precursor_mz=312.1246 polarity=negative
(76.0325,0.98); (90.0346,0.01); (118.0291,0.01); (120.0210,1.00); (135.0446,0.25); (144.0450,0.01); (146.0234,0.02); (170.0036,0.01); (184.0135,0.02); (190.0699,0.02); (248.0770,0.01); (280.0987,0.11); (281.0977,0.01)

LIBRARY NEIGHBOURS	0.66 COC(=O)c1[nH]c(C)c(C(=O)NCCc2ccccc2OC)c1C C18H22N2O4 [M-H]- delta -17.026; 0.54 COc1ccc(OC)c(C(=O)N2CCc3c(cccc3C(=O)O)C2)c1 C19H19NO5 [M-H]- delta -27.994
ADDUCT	[M-H]-
NEUTRAL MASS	313.1314
CANDIDATE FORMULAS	C18H19NO4 (+1.5 ppm), C16H24FNS2 (-4.9 ppm), C11H16FN7O3 (+6.4 ppm), C8H18ClF2N9 (-7.3 ppm); 36 CHNOPSFCl formulas within 10 ppm
FORMULA	C18H19NO4
FRAGMENTS	280.0987 C17H14NO3-, 135.0446 C8H7O2-, 120.0210 C7H4O2-, 76.0325 C6H4-
NEUTRAL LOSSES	CH4O (methanol) to 280.0987
SMILES	c1ccc(C(=O)Nc2cccc(C(C)OC)c2)cc1C(=O)OC
INSTRUMENT	Bruker timsTOF Pro 2
COLLISION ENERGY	60 eV
CCS	184.7
